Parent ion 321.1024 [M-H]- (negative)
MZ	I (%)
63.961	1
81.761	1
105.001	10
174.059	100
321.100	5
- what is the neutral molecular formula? C14H18N4O3S
- Assign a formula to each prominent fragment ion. 174.059 C7H12NO2S-, 105.001 C3H5O2S-
- Molecular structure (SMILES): C(C)(C)C(NS(=O)(=O)C1CC1)c1nc(-c2ccncc2)no1
- Instrument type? Bruker timsTOF Pro 2
- CE: 20/40/60 eV combined
- CCS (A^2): 248.0
